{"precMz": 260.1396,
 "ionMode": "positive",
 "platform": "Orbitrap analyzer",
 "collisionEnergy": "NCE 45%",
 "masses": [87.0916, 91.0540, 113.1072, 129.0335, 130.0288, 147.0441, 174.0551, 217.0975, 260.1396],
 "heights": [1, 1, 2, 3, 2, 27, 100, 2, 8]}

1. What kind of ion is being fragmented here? [M+H]+
2. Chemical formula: C14H17N3O2
3. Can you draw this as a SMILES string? C(CN1C(=O)c2ccccc2C1=O)N1CCNCC1
